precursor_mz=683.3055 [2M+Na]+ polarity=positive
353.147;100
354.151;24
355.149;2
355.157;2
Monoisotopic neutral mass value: 330.1580. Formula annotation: C18H22N2O4. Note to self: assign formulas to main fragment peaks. 353.147 C18H22N2NaO4+. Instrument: Bruker timsTOF Pro 2. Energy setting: 40 eV. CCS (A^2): 245.1.
